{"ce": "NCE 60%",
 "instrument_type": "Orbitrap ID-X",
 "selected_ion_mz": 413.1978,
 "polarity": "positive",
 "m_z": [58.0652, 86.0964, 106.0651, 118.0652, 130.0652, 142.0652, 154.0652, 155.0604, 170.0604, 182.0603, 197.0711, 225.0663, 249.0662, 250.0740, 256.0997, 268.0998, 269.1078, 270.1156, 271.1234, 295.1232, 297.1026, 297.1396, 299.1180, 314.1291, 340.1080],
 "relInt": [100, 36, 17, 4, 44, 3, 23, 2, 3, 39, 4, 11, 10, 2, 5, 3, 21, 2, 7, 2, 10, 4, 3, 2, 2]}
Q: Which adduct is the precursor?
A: [M+H]+
Q: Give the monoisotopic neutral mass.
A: 412.1899
Q: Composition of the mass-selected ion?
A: C25H25N4O2+
Q: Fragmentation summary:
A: 269.1078 C19H13N2+, 154.0652 C11H8N+, 130.0652 C9H8N+, 86.0964 C5H12N+, 58.0652 C3H8N+
Q: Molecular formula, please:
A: C25H24N4O2
Q: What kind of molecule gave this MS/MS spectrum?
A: Indoles and derivatives / N-alkylindoles
Q: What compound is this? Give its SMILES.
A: CN(C)CCCn1cc(C2=C(c3c[nH]c4ccccc34)C(=O)NC2=O)c2ccccc21
Q: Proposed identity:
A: bisindolylmaleimide i
